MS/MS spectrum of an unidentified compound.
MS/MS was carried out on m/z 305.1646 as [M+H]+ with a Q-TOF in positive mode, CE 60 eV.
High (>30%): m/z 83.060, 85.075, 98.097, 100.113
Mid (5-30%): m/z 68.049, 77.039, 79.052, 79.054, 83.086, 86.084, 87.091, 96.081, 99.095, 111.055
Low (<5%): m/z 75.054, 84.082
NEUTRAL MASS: 304.1569
PRECURSOR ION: C12H25N4O3S+
FRAGMENTS: 100.113 C6H14N+; 98.097 C6H12N+; 86.084 C4H10N2+; 85.075 C4H9N2+; 83.060 C4H7N2+
FORMULA: C12H24N4O3S
RDBE: 3
GROUPS: sulfonamide, urea, piperazine
NAME: 4-(azepane-1-sulfonyl)-N-methylpiperazine-1-carboxamide
SMILES: CNC(=O)N1CCN(S(=O)(=O)N2CCCCCC2)CC1
